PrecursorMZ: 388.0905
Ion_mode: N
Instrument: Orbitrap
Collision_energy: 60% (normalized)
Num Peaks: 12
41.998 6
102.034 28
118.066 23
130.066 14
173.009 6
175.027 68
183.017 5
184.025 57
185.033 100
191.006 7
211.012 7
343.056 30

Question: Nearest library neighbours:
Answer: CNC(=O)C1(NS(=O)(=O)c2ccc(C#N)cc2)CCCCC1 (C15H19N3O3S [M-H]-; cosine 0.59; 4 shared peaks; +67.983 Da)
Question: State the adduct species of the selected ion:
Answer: [M-H]-
Question: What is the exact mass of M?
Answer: 389.0987
Question: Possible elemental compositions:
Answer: C13H15F3N7O2P (+0.2 ppm), C15H18F6NO2P (-0.4 ppm), C19H14F3N3O3 (-2.4 ppm), C18H20N3O3PS (+3.8 ppm), C15H24N3O3PS2 (-4.9 ppm); 77 CHNOPSFCl formulas within 5 ppm
Question: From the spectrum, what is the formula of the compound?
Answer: C19H14F3N3O3
Question: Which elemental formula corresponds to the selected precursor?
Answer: C19H13F3N3O3-
Question: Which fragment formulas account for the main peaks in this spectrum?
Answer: 211.012 C9H2F3N2O-, 191.006 C9HF2N2O-, 185.033 C8H4F3N2-, 184.025 C8H3F3N2-, 130.066 C9H8N-, 118.066 C8H8N-, 102.034 C7H4N-, 41.998 CNO-
Question: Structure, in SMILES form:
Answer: CN1C(=O)N(c2ccc(C#N)c(C(F)(F)F)c2)C(=O)C1(CO)c1ccccc1
